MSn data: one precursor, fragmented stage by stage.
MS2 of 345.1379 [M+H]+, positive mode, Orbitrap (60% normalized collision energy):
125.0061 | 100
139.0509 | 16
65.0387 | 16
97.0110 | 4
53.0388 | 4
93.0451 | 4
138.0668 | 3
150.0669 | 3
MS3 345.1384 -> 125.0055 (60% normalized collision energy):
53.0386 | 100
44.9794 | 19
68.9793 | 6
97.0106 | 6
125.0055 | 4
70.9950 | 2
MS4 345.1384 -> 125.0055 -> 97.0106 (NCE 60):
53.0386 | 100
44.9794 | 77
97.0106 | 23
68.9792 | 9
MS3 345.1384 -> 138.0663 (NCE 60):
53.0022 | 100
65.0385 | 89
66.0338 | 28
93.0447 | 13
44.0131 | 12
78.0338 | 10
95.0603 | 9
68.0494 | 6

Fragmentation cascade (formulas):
C17H21N4O2S+ -(C11H16N4O)-> C6H5OS+ -(CO)-> C5H5S+
C17H21N4O2S+ -(C11H13NOS)-> C6H8N3O+
1. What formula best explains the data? C17H20N4O2S
2. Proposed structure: Cc1ccc(C(=O)NC(C)C2CN(C(=O)c3ccc(C)s3)C2)nn1
